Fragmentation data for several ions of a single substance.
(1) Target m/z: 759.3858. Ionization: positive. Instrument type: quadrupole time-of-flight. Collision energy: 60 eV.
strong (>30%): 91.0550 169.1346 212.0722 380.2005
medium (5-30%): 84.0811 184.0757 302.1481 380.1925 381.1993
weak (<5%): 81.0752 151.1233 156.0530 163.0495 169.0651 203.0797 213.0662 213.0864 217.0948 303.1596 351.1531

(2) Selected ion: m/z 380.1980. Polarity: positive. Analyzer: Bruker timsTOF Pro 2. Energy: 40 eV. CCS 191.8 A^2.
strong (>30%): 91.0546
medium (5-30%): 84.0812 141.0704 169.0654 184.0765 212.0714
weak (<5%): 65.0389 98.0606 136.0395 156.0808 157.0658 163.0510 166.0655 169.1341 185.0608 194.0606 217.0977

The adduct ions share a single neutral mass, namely 379.1893 from 759.3858 as [2M+H]+, 379.1907 from 380.1980 as [M+H]+.
Composition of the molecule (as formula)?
C22H25N3O3
Which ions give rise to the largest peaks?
from the [2M+H]+ precursor, 302.1481 C16H20N3O3+, 212.0722 C13H10NO2+, 169.1346 C9H17N2O+, 91.0550 C7H7+, 84.0811 C5H10N+
In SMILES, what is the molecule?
O=C(c1ccnc(OCc2ccccc2)c1)N1CCCC(N2CCCC2=O)C1
